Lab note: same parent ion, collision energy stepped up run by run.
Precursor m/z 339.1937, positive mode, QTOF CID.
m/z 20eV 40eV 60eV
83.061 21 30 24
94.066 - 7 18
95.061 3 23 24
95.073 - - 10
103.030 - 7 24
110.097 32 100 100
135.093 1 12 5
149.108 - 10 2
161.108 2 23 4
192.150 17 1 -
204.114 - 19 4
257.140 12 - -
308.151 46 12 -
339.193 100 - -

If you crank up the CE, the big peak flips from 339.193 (C18H23N6O+) to 110.097 (C7H12N+).
Q: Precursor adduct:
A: [M+H]+
Q: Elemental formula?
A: C18H22N6O
Q: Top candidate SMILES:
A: C1CC(CNC(=O)c2ccc(C#N)cn2)C(c2cncn2C)N(C)C1
